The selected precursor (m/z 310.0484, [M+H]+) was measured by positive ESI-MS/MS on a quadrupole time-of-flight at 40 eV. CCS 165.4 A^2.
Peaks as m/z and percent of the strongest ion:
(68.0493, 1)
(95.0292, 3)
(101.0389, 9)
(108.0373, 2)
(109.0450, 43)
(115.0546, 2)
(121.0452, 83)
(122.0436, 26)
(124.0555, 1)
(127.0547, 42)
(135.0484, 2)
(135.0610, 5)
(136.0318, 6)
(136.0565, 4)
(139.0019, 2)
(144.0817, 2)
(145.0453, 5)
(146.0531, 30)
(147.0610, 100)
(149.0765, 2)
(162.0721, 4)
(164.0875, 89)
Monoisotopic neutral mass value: 309.0406
What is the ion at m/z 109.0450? C7H6F+
Neutral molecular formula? C13H12FN3OS2
What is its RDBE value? 9
Identify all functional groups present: amide, thioether, benzene ring, aryl fluoride
Which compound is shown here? N-cyclopropyl-2-(4-fluorophenyl)-2-(1,3,4-thiadiazol-2-ylsulfanyl)acetamide
Compound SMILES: c1(C(Sc2nncs2)C(=O)NC2CC2)ccc(F)cc1
